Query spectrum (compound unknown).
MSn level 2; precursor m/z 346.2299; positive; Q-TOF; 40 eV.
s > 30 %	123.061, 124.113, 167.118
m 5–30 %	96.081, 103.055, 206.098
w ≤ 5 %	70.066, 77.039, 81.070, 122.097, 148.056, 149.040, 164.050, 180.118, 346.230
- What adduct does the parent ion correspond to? [M+H]+
- Determine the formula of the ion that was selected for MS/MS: C20H29FN3O+
- Annotate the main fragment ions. 167.118 C9H15N2O+, 124.113 C8H14N+, 123.061 C8H8F+
- What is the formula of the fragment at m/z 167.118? C9H15N2O+
- Single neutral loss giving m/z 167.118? C11H14FN
- Class-specific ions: 70.066 = pyrrolinium (proline/pyrrolidine immonium)
- Formula: C20H28FN3O
- What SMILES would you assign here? C(=O)(NC1CCN2CCCC2C1)N(CCc1cccc(F)c1)C1CC1
